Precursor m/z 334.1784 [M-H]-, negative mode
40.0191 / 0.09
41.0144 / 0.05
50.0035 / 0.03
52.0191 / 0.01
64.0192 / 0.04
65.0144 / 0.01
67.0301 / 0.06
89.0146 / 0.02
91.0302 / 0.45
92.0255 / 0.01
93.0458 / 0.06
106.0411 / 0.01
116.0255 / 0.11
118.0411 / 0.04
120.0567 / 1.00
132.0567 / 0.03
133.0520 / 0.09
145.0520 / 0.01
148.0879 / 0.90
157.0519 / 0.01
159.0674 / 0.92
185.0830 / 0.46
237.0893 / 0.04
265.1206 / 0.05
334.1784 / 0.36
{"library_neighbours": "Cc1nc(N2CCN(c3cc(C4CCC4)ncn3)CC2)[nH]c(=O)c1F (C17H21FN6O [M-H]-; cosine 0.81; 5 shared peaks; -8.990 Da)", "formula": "C18H21N7", "smiles": "c1nc(C2CCC2)cc(N2CCN(c3ncnc4cc[nH]c34)CC2)n1", "instrument": "Orbitrap ID-X, MSn scans merged into one pseudo-MS2", "collision_energy": "NCE 20/40/45/60 merged"}
